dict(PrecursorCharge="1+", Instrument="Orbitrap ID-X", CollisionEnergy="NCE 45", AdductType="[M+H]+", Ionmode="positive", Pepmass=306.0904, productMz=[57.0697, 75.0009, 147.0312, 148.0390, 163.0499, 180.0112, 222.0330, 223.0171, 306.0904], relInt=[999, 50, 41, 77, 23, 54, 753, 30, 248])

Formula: C14H15N3O3S
Smiles: CC(C)(C)C(=O)Nc1nnc(-c2ccc3c(c2)OCO3)s1
